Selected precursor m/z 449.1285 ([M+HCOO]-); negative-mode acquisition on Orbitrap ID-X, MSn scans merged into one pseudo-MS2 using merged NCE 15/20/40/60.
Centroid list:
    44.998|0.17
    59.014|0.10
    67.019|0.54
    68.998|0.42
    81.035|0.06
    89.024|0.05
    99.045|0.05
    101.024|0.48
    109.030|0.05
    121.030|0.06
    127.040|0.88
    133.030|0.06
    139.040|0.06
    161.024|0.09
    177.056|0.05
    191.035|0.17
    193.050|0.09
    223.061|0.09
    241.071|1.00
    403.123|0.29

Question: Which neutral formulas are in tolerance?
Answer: C17H20F4N4OS (+2.2 ppm), C17H24O11 (-3.9 ppm), C13H20F4N4O6 (-4.0 ppm), C14H18F6N4O3 (+4.9 ppm); 83 CHNOPSFCl formulas within 5 ppm
Question: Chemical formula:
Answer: C17H24O11
Question: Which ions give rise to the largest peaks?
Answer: 241.071 C11H13O6-, 127.040 C6H7O3-, 67.019 C4H3O-
Question: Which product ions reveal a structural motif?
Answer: 59.014 = acetate or sugar cross-ring ion
Question: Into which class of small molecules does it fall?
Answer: Prenol lipids / Terpene glycosides
Question: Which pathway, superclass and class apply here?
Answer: Terpenoids / Monoterpenoids
Question: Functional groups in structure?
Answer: ester; alcohol; methoxy; glycoside
Question: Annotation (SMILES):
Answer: COC(=O)C1=COC(OC2OC(CO)C(O)C(O)C2O)C2C1C=CC2(O)CO
Question: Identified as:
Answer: Gardenoside
Question: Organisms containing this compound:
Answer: Gardenia jasminoides, Galium mollugo, Catunaregam nilotica, Tocoyena formosa and 3 more
